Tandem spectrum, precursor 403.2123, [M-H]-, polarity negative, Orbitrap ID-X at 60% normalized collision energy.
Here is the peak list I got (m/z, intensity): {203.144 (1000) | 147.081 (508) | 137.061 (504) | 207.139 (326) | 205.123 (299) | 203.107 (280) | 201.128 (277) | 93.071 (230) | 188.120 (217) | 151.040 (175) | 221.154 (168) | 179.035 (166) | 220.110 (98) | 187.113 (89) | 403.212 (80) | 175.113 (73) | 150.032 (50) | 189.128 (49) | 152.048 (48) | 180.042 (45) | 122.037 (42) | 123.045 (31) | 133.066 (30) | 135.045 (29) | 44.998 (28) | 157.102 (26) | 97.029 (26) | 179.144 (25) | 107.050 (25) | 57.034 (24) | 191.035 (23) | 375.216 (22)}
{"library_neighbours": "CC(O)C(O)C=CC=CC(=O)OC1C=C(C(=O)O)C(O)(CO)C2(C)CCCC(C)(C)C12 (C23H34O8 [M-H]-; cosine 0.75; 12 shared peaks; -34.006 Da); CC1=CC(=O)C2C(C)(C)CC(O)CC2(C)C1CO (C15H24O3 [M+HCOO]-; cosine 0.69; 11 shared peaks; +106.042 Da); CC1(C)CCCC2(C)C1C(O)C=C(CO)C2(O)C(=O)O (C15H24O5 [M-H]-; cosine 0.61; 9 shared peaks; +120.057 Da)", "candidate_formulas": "C21H34F2O3S (-0.2 ppm), C23H32O6 (-0.8 ppm), C15H35F2N4O2PS (+2.3 ppm), C16H32N6O4S (-2.5 ppm), C24H36OS2 (-2.9 ppm); 37 CHNOPSFCl formulas within 5 ppm", "formula": "C23H32O6", "class": "Lipids and lipid-like molecules > Fatty Acyls > Fatty acid esters", "smiles": "CC=CC=CC=CC(=O)OC1C=C(CO)C(O)(C(=O)O)C2(C)CCCC(C)(C)C12", "name": "Ustusoic acid A"}
